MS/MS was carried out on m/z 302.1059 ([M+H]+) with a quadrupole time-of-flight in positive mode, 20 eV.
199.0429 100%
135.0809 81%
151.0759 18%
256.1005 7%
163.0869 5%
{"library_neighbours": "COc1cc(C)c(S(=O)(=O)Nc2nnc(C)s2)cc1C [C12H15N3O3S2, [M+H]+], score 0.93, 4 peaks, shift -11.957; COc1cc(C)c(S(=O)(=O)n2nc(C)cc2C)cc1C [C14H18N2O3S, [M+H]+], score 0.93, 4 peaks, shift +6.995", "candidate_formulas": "C13H19NO5S (+0.8 ppm), C16H16ClN3O (+1.4 ppm), C10H20FNO6S (-3.0 ppm), C9H10F3N9 (-8.3 ppm); 39 CHNOPSFCl formulas within 10 ppm", "formula": "C13H19NO5S", "groups": "carboxylic acid, methoxy, sulfonamide, benzene ring", "smiles": "S(=O)(=O)(c1cc(C)c(OC)cc1C)N(C)C(C)C(=O)O"}
